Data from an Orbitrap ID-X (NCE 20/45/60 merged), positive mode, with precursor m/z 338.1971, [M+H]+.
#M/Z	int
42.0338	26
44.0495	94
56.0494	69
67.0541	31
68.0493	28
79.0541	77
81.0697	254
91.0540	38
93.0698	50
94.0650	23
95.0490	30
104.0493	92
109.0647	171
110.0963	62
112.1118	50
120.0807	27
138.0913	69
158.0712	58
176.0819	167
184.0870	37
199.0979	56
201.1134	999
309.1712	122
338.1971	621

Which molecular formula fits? C19H23N5O. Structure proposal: C1c2nnc(-c3ccccc3)n2CCN1C(=O)C1CC12CCNCC2.
